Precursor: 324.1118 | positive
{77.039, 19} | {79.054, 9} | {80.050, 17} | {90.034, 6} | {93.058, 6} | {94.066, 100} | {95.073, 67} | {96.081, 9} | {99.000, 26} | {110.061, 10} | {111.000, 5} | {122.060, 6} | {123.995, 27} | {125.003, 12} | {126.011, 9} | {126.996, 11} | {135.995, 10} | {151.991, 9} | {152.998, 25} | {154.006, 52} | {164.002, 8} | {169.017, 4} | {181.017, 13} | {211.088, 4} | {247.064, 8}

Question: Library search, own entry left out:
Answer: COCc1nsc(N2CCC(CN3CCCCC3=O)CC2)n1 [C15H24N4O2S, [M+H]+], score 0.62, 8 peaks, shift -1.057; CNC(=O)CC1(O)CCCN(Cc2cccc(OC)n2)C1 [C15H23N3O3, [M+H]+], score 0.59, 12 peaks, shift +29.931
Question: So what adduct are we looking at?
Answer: [M+H]+
Question: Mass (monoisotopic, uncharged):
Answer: 323.1037
Question: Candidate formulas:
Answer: C15H18ClN3O3 (+2.6 ppm), C8H20F3N5OS2 (-5.0 ppm), C10H18ClF4N3O2 (+6.7 ppm), C11H19F5NO2P (-8.8 ppm), C16H21NO2S2 (+9.8 ppm); 57 CHNOPSFCl formulas within 10 ppm
Question: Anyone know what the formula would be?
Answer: C15H18ClN3O3
Question: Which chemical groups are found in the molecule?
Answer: amide; alcohol; benzene ring; piperidine; aryl chloride
Question: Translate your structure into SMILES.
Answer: CNC(=O)CC1(O)CCCN(c2noc3ccc(Cl)cc23)C1
Question: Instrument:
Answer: Bruker timsTOF Pro 2
Question: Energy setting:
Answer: 60 eV
Question: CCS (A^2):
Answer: 170.6
